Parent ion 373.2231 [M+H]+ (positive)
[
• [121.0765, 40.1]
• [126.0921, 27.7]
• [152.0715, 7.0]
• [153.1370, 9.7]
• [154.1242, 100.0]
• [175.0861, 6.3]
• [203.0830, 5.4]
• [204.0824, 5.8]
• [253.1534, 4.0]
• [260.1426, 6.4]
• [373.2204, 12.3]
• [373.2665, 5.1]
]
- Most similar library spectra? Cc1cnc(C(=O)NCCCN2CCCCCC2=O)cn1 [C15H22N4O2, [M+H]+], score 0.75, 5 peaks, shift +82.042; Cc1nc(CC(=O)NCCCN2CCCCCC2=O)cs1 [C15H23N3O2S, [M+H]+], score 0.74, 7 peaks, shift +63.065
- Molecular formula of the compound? C20H28N4O3
- What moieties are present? amide; lactam; pyridine
- SMILES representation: O=C(NCCCN1CCCCCC1=O)C1CC(=O)N(Cc2ccccn2)C1
- MS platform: Bruker timsTOF Pro 2
- Collision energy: 40 eV
- Collision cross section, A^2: 195.3
